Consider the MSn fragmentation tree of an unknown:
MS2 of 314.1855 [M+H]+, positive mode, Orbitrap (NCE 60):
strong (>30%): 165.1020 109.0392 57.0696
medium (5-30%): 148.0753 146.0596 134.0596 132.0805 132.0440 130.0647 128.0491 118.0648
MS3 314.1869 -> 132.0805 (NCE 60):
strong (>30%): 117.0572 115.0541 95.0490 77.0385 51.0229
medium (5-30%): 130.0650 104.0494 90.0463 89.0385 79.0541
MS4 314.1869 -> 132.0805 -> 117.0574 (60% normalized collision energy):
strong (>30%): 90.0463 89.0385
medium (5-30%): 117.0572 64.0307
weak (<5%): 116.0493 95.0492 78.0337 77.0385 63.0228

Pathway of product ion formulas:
C18H24N3O2+ -(C9H14N2O2)-> C9H10N+ -(CH3)-> C8H7N+
Q: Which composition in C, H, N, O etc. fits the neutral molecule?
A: C18H23N3O2
Q: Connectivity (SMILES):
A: Cn1nc(C(C)(C)C)cc1C(=O)N1CC(CO)c2ccccc21
